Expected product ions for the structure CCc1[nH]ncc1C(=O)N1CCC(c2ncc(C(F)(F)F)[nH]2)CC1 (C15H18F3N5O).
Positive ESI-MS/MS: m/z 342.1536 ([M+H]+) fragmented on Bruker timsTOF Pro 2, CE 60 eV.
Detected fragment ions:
large (above 30% of base peak): 123.0561. medium (5-30%): 203.0799,183.0735,95.0612,82.0663,108.0327,220.1063,218.0911.
CCS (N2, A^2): 174.6
